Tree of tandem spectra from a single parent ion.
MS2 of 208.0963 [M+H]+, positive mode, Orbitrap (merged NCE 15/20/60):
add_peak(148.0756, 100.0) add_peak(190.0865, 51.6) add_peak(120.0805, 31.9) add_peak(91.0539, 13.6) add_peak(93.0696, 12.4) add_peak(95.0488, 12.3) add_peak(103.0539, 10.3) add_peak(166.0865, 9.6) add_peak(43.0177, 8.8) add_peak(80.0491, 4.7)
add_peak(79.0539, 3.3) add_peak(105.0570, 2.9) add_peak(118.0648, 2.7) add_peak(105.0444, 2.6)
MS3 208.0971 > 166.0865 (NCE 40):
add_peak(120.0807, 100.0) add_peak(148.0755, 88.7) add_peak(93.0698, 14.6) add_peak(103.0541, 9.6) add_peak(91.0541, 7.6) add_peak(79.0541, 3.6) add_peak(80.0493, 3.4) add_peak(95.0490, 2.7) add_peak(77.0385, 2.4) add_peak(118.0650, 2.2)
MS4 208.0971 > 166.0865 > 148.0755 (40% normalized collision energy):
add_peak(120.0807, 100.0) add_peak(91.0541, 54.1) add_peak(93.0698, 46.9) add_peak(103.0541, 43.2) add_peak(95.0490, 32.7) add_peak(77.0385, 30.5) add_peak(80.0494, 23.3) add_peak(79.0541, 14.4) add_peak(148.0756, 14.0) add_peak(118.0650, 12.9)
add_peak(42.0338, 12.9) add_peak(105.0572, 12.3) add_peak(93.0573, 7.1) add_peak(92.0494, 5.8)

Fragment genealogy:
C11H14NO3+ -(C2H2O)-> C9H12NO2+ -(H2O)-> C9H10NO+
Formula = C11H13NO3
Smiles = CC(=O)Nc1c(C)cc(C)cc1C(=O)O
